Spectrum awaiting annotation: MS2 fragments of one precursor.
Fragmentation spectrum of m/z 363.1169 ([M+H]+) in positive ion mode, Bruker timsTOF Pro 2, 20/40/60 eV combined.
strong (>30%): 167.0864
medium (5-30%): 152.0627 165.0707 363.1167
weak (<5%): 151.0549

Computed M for [M+H]+: 363.1169 - 1.0073 = 362.1096
123 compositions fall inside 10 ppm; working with C21H18N2O2S (+2.0 ppm; RDBE 14).
Peak-by-peak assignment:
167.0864 C13H11+, loss of C8H8N2O2S
165.0707 C13H9+, loss of C8H10N2O2S
Confirmed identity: 3-[2-(diphenylmethoxy)ethyl]-3H,4H-thieno[3,2-d]pyrimidin-4-one, C21H18N2O2S, c1cccc(C(OCCn2cnc3ccsc3c2=O)c2ccccc2)c1
